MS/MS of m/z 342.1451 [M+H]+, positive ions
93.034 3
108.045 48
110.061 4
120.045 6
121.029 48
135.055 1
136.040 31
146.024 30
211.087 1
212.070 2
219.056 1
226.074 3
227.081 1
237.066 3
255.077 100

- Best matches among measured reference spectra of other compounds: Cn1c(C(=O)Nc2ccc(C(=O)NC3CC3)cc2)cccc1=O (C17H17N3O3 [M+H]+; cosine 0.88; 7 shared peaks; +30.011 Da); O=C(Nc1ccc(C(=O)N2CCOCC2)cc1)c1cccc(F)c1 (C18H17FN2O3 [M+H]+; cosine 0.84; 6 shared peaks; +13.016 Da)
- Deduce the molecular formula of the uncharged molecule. C18H19N3O4
- Parent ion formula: C18H20N3O4+
- Sum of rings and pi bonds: 11
- Structure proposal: O=C(Nc1ccc(C(=O)N2CCOCC2)cc1)c1cccc(=O)n1C
- Which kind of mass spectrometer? Bruker timsTOF Pro 2
- Energy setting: 40 eV
- Collision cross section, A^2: 174.5
